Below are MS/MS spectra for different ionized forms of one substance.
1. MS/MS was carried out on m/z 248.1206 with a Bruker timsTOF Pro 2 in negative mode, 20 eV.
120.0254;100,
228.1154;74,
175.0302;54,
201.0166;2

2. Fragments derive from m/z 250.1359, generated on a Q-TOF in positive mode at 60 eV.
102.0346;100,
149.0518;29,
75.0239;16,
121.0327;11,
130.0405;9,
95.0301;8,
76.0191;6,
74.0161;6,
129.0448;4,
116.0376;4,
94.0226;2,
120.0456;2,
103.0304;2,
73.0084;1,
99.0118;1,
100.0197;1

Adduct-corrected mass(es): 249.1279 from 248.1206 as [M-H]-, 249.1286 from 250.1359 as [M+H]+.
{"formula": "C13H16FN3O", "fragments": "from the [M+H]+ precursor, 149.0518 C8H6FN2+; 129.0448 C8H5N2+; 121.0327 C7H4FN+; 95.0301 C6H4F+", "smiles": "CCC(C)NC(=O)CNc1ccc(C#N)cc1F", "name": "N-(butan-2-yl)-2-[(4-cyano-2-fluorophenyl)amino]acetamide"}
